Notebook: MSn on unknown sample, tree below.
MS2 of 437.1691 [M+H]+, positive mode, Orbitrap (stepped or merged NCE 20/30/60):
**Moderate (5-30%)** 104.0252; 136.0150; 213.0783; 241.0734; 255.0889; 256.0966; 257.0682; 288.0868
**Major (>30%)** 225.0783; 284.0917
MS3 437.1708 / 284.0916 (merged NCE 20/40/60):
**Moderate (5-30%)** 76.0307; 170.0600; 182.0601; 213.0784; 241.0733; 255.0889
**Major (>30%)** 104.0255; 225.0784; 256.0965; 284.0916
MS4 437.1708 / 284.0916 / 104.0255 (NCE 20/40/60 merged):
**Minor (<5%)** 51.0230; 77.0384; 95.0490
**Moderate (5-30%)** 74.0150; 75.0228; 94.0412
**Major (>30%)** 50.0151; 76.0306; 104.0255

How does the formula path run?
C24H25N2O6+, minus C8H11NO2 gives C16H14NO4+, minus C9H10NO3 gives C7H4O+
{"formula": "C24H24N2O6", "class": "Benzene and substituted derivatives", "smiles": "COc1ccc(OC)c(NC(=O)c2ccc(C(=O)Nc3cc(OC)ccc3OC)cc2)c1"}
